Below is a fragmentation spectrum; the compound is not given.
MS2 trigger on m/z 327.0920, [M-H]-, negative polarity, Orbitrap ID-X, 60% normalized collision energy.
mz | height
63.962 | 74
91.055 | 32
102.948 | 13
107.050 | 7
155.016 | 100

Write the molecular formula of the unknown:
C16H16N4O2S
Please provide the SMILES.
c1cc(S(=O)(=O)Nn2nnc(-c3ccccc3)c2C)ccc1C
